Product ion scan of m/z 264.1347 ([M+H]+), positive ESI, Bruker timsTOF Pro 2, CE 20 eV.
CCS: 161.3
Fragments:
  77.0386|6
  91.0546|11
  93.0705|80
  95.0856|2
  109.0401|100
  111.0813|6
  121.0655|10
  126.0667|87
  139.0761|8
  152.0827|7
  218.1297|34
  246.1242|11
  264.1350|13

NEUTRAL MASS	263.1270
PRECURSOR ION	C13H18N3O3+
FORMULA	C13H17N3O3
GROUPS	carboxylic acid; amide; pyrazole
SMILES	Cc1c[nH]nc1C(=O)NC1CC2CC(C(=O)O)CC21
